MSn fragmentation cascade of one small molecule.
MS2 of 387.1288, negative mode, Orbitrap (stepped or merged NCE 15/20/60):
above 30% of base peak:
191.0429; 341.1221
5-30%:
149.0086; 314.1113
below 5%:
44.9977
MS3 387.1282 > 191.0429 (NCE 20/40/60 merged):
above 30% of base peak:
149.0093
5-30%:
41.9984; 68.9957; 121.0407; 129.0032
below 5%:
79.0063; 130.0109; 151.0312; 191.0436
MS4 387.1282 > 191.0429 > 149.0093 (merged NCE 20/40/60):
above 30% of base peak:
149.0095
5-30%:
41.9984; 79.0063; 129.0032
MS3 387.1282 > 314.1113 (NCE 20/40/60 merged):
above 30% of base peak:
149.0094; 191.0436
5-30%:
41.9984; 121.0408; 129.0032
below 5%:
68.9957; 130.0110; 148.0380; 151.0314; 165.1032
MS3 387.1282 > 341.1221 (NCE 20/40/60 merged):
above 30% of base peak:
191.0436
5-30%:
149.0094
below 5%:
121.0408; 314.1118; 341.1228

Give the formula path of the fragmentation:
C16H18F3N4O4- -(C2H3NO2)-> C14H15F3N3O2-
C16H18F3N4O4- -(CH2O2)-> C15H16F3N4O2-
ADDUCT: [M+HCOO]-
FORMULA: C15H17F3N4O2
SMILES: CC(C(=O)NC1(C#N)CCCCC1)n1nc(C(F)(F)F)ccc1=O
NAME: N-(1-cyanocyclohexyl)-2-[6-oxo-3-(trifluoromethyl)-1,6-dihydropyridazin-1-yl]propanamide
